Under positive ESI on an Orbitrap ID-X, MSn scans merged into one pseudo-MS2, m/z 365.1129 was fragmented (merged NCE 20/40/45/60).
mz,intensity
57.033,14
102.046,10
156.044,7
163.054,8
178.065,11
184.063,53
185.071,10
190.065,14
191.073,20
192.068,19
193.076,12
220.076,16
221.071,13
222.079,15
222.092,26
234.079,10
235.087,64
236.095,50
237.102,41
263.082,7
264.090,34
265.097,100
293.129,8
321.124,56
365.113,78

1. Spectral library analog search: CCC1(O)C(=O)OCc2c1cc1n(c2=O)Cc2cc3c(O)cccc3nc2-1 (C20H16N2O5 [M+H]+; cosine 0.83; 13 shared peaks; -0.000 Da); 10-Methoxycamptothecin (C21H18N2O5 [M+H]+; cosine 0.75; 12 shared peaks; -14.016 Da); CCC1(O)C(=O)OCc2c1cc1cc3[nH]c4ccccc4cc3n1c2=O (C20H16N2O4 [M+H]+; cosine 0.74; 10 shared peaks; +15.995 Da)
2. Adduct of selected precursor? [M+H]+
3. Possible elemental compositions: C12H26ClFN2O3S2 (-0.3 ppm), C20H16N2O5 (-0.8 ppm), C14H21ClF4O4 (-2.3 ppm); 62 CHNOPSFCl formulas within 5 ppm
4. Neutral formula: C20H16N2O5
5. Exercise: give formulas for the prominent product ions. 321.124 C19H17N2O3+; 265.097 C16H13N2O2+; 235.087 C15H11N2O+
6. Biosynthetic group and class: Alkaloids / Tryptophan alkaloids / Pyrroloquinoline alkaloids
7. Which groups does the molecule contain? lactone; phenol; alcohol; benzene ring; pyridine
8. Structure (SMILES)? CCC1(O)C(=O)OCc2c1cc1n(c2=O)Cc2cc3cc(O)ccc3nc2-1
9. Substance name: 10-Hydroxycamptothecin
10. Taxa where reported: Camptotheca acuminata
